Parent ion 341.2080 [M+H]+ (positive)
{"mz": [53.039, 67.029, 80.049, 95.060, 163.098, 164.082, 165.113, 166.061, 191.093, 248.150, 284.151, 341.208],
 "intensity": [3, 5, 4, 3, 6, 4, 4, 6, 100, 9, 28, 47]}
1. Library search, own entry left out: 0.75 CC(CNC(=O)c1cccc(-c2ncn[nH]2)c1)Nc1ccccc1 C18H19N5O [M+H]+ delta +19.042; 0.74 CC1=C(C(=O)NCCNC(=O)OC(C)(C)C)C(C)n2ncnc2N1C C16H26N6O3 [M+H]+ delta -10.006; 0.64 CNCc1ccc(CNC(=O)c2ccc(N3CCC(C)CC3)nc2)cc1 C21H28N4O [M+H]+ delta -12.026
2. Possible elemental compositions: C18H24N6O (-1.3 ppm), C16H33ClO5 (-2.7 ppm), C20H33ClS (+4.6 ppm); 17 CHNOPSFCl formulas within 5 ppm
3. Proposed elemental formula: C18H24N6O
4. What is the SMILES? Cc1nc(N2CCN(C)CC2)nc(C)c1NC(=O)Nc1ccccc1
5. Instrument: Orbitrap ID-X, MSn scans merged into one pseudo-MS2
6. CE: stepped or merged NCE 20/30/40/60
